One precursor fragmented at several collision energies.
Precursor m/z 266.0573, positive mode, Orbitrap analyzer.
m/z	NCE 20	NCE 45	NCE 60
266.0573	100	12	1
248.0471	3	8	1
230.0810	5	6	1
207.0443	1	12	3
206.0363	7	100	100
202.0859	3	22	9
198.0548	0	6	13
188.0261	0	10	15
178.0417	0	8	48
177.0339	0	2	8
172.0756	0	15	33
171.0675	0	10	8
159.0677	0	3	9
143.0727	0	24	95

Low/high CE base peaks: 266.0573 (C13H13ClNO3+) / 206.0363 (C11H9ClNO+).
1. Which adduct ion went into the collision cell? [M+H]+
2. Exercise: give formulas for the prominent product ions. 207.0443 C11H10ClNO+; 206.0363 C11H9ClNO+; 202.0859 C12H12NO2+; 198.0548 C12H8NO2+; 188.0261 C11H7ClN+; 178.0417 C10H9ClN+; 172.0756 C11H10NO+; 171.0675 C11H9NO+
3. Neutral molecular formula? C13H12ClNO3
4. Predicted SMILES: COC(=O)C(O)c1c(C)nc2ccccc2c1Cl
